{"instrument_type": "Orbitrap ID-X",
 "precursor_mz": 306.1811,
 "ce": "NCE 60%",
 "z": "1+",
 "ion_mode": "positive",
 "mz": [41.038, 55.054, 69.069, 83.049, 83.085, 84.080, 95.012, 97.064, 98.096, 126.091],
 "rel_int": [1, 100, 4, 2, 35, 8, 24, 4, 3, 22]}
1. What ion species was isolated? [M+H]+
2. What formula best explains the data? C16H23N3O3
3. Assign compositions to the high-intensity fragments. 126.091 C7H12NO+, 97.064 C6H9O+, 95.012 C5H3O2+, 84.080 C5H10N+, 83.085 C6H11+, 69.069 C5H9+, 55.054 C4H7+
4. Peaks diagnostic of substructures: 84.080 = tetrahydropyridinium (piperidine type)
5. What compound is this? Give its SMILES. CC1CCN(C(=O)N2CCN(C(=O)c3ccco3)CC2)CC1
6. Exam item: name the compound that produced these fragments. 1-(2-furoyl)-4-[(4-methyl-1-piperidinyl)carbonyl]piperazine
